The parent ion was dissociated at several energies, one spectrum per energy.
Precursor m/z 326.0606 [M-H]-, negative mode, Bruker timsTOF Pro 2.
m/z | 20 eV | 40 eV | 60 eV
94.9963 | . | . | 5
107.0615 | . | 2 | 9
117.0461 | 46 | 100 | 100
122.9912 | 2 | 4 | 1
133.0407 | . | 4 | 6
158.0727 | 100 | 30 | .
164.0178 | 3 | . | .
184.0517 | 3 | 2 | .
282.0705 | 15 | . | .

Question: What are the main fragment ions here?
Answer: 282.0705 C15H12N3OS-; 158.0727 C9H8N3-
Question: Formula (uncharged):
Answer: C16H13N3O3S
Question: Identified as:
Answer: 1-{2-[2-(thiophen-2-yl)acetamido]phenyl}-1H-pyrazole-3-carboxylic acid
Question: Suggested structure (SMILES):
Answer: O=C(Cc1cccs1)Nc1ccccc1-n1ccc(C(=O)O)n1
